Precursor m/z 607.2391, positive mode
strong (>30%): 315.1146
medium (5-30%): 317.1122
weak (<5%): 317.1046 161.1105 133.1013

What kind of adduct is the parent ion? [2M+Na]+
Exact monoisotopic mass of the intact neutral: 292.1245
Which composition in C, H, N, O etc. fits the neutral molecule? C15H20N2O2S
Count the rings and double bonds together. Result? 7
Structure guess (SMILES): Cc1cc(C)n(S(=O)(=O)c2ccc(C(C)(C)C)cc2)n1
Which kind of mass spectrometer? Bruker timsTOF Pro 2
CE: 60 eV
Collision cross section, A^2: 254.6
